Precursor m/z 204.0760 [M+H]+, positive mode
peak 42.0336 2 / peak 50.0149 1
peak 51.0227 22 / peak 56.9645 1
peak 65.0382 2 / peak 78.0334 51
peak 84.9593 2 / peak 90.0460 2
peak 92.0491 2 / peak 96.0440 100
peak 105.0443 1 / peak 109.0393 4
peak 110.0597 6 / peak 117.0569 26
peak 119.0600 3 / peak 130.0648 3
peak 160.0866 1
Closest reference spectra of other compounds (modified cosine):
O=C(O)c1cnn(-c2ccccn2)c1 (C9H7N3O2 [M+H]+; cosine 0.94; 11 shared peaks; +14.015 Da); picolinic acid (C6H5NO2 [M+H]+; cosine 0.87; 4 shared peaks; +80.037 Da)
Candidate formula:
C10H9N3O2
Fragment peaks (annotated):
109.0393 C5H5N2O+, 78.0334 C5H4N+
2D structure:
c1cccnc1-n1ncc(C(=O)O)c1C
Instrument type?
Orbitrap ID-X
Which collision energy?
NCE 60
